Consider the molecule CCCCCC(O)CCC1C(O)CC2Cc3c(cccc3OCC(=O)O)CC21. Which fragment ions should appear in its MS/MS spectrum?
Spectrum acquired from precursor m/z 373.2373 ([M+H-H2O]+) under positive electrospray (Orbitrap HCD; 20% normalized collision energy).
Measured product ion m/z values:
- >30%: 243.102 / 203.070 / 355.226 / 215.070 / 95.085 / 151.148 / 257.117 / 191.070 / 197.096 / 217.086
- 5-30%: 109.101 / 81.070 / 309.221 / 157.065 / 271.133 / 165.164
